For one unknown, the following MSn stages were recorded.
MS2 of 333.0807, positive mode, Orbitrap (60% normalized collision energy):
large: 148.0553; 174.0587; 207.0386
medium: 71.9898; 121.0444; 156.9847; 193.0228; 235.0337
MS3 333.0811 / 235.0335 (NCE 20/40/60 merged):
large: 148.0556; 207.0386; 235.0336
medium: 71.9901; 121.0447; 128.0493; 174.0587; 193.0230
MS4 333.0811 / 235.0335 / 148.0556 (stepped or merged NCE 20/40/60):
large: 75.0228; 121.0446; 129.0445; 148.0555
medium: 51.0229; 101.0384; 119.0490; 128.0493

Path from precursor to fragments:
C15H14FN4O2S+, minus C4H6N2O gives C11H8FN2OS+
Precursor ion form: [M+H]+
Based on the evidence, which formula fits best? C15H13FN4O2S
Q: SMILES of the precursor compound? Cc1cc(NC(=O)CSc2nccn2-c2ccc(F)cc2)no1
